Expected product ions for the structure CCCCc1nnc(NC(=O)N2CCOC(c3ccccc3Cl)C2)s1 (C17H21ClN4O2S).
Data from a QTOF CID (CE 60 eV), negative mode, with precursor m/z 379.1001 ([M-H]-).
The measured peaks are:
#Product m/z	RA
84.0460	100
166.0422	78
124.0514	70
196.0534	70
264.0545	52
72.9871	25
156.0598	23
125.0152	11
Ion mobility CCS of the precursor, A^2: 199.2
